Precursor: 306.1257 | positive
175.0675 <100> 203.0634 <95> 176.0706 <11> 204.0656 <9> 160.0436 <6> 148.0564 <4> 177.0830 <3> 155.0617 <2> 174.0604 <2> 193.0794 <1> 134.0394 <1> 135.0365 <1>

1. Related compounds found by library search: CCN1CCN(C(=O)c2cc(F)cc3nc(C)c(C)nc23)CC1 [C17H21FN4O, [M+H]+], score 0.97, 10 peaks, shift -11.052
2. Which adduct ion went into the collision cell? [M+H]+
3. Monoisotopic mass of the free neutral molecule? 305.1176
4. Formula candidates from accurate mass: C10H19F4N3OS (-0.2 ppm), C15H16FN3O3 (+2.8 ppm), C15H19N3O2S (-4.5 ppm), C10H17ClFN7O (+5.6 ppm); 42 CHNOPSFCl formulas within 10 ppm
5. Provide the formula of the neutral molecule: C15H16FN3O3
6. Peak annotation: 203.0634 C11H8FN2O+, 175.0675 C10H8FN2+, 160.0436 C9H5FN2+
7. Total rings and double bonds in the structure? 9
8. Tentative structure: Cc1nc2cc(F)cc(C(=O)N(C)C(C)C(=O)O)c2nc1C
9. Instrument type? Bruker timsTOF Pro 2
10. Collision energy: 40 eV
11. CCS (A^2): 165.6
